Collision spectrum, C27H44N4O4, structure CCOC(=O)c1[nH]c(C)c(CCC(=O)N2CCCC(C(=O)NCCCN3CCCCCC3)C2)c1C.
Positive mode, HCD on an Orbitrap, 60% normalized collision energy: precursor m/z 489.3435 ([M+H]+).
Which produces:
95.060 [457] "C5H7N2+"
108.080 [329] "C7H10N+"
112.075 [427] "C6H10NO+"
112.112 [374] "C7H14N+"
138.127 [589] "C9H16N+"
148.112 [468] "C10H14N+"
152.070 [372] "C8H10NO2+"
152.107 [538] "C9H14NO+"
169.133 [983] "C9H17N2O+"
180.102 [553] "C10H14NO2+"
286.155 [603] "C16H20N3O2+"
344.197 [999] "C19H26N3O3+"
